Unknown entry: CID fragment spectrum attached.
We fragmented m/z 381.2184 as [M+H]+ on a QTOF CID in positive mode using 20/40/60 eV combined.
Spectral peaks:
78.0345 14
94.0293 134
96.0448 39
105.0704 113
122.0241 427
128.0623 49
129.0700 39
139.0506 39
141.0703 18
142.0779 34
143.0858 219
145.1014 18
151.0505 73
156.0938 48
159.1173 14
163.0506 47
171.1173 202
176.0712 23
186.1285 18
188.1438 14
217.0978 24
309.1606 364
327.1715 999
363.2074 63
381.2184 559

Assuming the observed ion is [M+H]+, M is 381.2184 - 1.0073 = 380.2111 Da.
Considering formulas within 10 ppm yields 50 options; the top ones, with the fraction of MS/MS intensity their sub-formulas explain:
C16H28N8OS +1.2 ppm, 77%
C14H30FN6O3P +2.7 ppm, 64%
C23H28N2O3 +3.0 ppm, 100%
C17H29N6O2P +5.7 ppm, 67%
C16H25FN8O2 +7.0 ppm, 65%
Formula C23H28N2O3 matches the most product ion signal (+3.0 ppm, 11 rings plus double bonds).
The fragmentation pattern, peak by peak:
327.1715 C19H23N2O3+, loss of C4H6
309.1606 C19H21N2O2+, loss of C4H8O
171.1173 C13H15+, loss of C10H14N2O3
143.0858 C11H11+, loss of C12H18N2O3
122.0241 C6H4NO2+, loss of C17H25NO
These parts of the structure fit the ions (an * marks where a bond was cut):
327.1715 *Oc1cc(C(=O)N2CCC(O)(Cc3ccc(C)cc3)CC2)ccn1
309.1606 *c1cc(C(=O)N2CCC(O)(Cc3ccc(C)cc3)CC2)ccn1
122.0241 *Oc1cc(C(*)=O)ccn1
Hence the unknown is Cc1ccc(CC2(O)CCN(C(=O)c3ccnc(OC4CCC4)c3)CC2)cc1, corresponding to C23H28N2O3.
